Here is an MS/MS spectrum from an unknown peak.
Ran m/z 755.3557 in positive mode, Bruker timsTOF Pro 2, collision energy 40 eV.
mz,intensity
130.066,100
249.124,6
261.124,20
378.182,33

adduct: [2M+H]+
neutral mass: 377.1739
precursor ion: C44H47N6O6+
fragments: 378.182 C22H24N3O3+; 261.124 C14H17N2O3+; 130.066 C9H8N+
formula: C22H23N3O3
rdbe: 13
groups: amide, lactam, methoxy, benzene ring, indole
smiles: COc1ccc(N2CC(C(=O)N(C)Cc3cc4ccccc4[nH]3)CC2=O)cc1
